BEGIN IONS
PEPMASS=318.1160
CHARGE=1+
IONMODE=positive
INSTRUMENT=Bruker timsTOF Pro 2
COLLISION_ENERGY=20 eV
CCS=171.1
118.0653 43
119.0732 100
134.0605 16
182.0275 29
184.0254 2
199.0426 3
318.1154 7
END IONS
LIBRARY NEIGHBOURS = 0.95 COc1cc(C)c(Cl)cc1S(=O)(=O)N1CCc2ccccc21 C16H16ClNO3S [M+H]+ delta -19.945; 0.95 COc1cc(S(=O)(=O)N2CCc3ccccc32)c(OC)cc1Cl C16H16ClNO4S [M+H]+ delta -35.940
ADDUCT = [M+H]+
NEUTRAL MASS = 317.1086
CANDIDATE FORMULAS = C17H19NO3S (+0.5 ppm), C10H25ClN3O2PS (-2.0 ppm), C12H14F3N5O2 (-3.9 ppm), C17H16FNO4 (+7.5 ppm); 48 CHNOPSFCl formulas within 10 ppm
FORMULA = C17H19NO3S
FRAGMENTS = 182.0275 C8H8NO2S+; 119.0732 C8H9N+; 118.0653 C8H8N+
NAME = 1-(2-methoxy-4,5-dimethylbenzenesulfonyl)-2,3-dihydro-1H-indole
SMILES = COc1cc(C)c(C)cc1S(=O)(=O)N1CCc2ccccc21
